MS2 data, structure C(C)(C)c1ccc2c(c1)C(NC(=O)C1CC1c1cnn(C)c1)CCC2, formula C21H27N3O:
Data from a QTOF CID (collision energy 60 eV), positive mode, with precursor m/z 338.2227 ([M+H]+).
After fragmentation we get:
# m/z	Relative	Annotation
80.050	65	C5H6N+
91.055	524	C7H7+
94.065	96	C6H8N+
105.045	27	C6H5N2+
115.055	64	C9H7+
116.062	138	C9H8+
117.070	68	C9H9+
121.076	123	C7H9N2+
128.062	28	C10H8+
129.070	163	C10H9+
131.086	999	C10H11+
173.133	31	C13H17+
Collision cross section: 191.7
